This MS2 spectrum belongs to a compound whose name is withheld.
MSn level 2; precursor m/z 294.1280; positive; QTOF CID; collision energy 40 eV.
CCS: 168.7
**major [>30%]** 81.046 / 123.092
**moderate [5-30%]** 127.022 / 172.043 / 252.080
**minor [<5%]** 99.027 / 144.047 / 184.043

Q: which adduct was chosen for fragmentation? [M+H]+. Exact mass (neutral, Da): 293.1198. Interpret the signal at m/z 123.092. C7H11N2+. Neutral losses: C3H6 (propene) to 252.080. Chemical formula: C14H19N3O2S. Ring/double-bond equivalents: 7. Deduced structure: CC(C)n1ccc(CN2C(=O)CC3(CCSC3)C2=O)n1.
